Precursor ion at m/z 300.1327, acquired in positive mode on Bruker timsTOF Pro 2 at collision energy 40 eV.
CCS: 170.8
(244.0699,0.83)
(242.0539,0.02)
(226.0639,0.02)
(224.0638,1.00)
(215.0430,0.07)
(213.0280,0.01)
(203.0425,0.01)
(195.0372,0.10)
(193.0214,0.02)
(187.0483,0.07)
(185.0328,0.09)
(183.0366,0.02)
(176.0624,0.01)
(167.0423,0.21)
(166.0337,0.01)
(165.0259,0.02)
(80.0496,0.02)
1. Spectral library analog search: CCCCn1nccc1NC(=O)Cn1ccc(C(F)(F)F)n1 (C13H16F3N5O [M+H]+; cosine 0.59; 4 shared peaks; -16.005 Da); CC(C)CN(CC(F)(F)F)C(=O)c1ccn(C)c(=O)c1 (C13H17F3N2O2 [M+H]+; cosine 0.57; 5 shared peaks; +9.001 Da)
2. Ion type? [M+H]+
3. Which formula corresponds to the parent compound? C14H16F3N3O
4. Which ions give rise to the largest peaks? 244.0699 C10H9F3N3O+, 224.0638 C10H8F2N3O+, 215.0430 C9H6F3N2O+, 195.0372 C9H5F2N2O+, 187.0483 C8H6F3N2+, 185.0328 C8H4F3N2+
5. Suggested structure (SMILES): CN(C(=O)c1ccc2nc(C(F)(F)F)cn2c1)C(C)(C)C
6. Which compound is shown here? N-tert-butyl-N-methyl-2-(trifluoromethyl)imidazo[1,2-a]pyridine-6-carboxamide
